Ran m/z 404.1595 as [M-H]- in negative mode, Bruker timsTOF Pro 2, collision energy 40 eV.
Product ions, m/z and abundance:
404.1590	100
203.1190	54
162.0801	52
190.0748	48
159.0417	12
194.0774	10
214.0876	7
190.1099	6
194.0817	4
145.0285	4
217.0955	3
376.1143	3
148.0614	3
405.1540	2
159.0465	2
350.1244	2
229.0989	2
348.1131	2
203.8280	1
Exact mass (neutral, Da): 405.1664
Based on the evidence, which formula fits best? C21H22F3N3O2
What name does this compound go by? N-cyclopropyl-5-(pyrrolidine-1-carbonyl)-N-{[4-(trifluoromethyl)phenyl]methyl}-1H-pyrrole-3-carboxamide
Q: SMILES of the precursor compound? FC(F)(F)c1ccc(CN(C(=O)c2c[nH]c(C(=O)N3CCCC3)c2)C2CC2)cc1
